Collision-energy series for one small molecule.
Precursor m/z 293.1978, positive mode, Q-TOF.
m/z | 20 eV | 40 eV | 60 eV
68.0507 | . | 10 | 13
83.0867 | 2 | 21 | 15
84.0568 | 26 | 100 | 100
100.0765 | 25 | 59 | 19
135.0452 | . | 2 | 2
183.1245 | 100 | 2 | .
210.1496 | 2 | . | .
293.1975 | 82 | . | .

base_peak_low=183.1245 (C8H15N4O+); base_peak_high=84.0568 (C3H6N3+)
1. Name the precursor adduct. [M+H]+
2. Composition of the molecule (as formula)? C15H24N4O2
3. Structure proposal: COC1CC(c2nncn2C)N(C(=O)C2CCCCC2)C1
